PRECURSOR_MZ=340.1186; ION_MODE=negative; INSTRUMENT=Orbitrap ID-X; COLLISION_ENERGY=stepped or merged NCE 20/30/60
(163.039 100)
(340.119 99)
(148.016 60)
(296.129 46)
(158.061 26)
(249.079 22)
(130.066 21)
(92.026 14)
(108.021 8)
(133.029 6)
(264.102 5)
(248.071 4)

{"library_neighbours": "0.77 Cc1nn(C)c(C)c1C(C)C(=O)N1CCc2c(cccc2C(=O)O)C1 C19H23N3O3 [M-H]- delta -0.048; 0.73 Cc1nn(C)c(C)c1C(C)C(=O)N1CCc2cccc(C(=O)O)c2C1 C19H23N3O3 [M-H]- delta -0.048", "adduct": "[M-H]-", "candidate_formulas": "C19H19NO5 (-1.3 ppm), C14H19F4NO4 (+2.5 ppm), C9H21Cl2N9O (+3.7 ppm); 29 CHNOPSFCl formulas within 5 ppm", "formula": "C19H19NO5", "neutral_losses": "CO2 (carbon dioxide) to 296.129", "smiles": "COc1ccc(OC)c(C(=O)N2CCc3c(cccc3C(=O)O)C2)c1"}
